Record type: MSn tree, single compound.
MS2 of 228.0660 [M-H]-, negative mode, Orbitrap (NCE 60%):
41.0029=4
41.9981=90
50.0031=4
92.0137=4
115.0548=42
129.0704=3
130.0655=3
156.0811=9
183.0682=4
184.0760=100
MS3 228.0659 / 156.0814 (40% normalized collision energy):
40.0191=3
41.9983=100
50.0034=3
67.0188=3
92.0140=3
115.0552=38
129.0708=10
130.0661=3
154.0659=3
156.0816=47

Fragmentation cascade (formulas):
C13H10NO3-, minus C2O3 gives C11H10N-
Elemental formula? C13H11NO3. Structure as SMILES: Cc1cccc(-c2ccc(C(=O)O)c(=O)[nH]2)c1.
